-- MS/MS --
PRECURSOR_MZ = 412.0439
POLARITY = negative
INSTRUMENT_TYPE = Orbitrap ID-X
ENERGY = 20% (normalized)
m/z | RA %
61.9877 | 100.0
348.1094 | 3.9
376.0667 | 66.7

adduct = [M+Cl]-
formula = C18H14ClF2N3O2
precursor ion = C18H14Cl2F2N3O2-
